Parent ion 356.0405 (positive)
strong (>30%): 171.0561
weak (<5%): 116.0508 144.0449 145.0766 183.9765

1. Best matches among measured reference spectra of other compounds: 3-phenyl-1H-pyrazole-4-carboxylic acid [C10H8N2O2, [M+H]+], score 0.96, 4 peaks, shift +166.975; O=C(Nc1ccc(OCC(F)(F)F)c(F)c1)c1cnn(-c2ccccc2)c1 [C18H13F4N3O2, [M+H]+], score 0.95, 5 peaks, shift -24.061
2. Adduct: [M+H]+
3. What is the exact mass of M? 355.0320
4. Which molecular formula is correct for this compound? C17H14BrN3O
5. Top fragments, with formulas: 171.0561 C10H7N2O+; 116.0508 C8H6N+
6. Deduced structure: Cc1ccc(NC(=O)c2cnn(-c3ccccc3)c2)c(Br)c1
7. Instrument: Bruker timsTOF Pro 2
8. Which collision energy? 40 eV
